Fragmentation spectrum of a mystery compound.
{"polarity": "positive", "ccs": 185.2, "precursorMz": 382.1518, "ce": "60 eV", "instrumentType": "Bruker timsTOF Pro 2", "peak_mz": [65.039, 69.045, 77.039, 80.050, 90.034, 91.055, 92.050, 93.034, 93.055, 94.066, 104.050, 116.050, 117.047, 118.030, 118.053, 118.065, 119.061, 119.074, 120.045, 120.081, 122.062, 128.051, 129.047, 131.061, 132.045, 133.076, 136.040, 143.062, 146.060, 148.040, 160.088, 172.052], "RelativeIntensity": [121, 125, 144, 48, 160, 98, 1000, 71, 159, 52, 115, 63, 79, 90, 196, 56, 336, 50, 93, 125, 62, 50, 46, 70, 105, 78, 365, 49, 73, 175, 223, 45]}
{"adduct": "[M+H]+", "formula": "C19H19N5O4", "smiles": "CC1NC(C(=O)Nc2cccc(OCC(N)=O)c2)=NN(c2ccccc2)C1=O"}
